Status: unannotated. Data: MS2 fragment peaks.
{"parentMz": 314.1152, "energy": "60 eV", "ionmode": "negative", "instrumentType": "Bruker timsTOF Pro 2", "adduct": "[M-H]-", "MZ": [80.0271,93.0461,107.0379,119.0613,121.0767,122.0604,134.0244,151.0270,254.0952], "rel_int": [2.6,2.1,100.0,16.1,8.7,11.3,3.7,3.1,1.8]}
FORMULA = C16H17N3O4
SMILES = COc1cc(NC(=O)c2cnn3c2CCCC3)ccc1C(=O)O
